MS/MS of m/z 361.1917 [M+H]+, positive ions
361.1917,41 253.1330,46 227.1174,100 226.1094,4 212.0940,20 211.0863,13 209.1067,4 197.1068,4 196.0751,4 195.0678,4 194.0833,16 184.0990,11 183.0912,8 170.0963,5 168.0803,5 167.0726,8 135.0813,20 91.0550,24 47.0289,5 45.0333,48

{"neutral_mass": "360.1849", "formula": "C20H25FN2O3", "class": "Styrenes", "smiles": "CNc1ccc(C=Cc2ccc(OCCOCCOCCF)nc2)cc1", "name": "Flobetapir", "instrument": "Orbitrap ID-X", "collision_energy": "NCE 20/30/60 merged"}
